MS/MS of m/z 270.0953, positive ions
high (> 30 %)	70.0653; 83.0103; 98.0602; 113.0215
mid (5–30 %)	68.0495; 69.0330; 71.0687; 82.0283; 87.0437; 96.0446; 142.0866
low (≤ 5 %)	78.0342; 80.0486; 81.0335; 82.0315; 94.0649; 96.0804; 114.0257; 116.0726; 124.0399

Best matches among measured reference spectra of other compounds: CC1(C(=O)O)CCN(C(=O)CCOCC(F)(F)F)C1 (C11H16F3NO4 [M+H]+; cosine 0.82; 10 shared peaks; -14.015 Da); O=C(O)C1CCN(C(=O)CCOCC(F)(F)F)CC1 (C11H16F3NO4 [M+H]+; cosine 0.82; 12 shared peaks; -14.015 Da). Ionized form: [M+H]+. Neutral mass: 269.0875. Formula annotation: C10H14F3NO4. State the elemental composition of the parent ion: C10H15F3NO4+. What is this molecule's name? 1-[3-(2,2,2-trifluoroethoxy)propanoyl]pyrrolidine-3-carboxylic acid. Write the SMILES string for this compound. O=C(O)C1CCN(C(=O)CCOCC(F)(F)F)C1. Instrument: Bruker timsTOF Pro 2. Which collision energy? 60 eV. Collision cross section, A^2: 153.4.
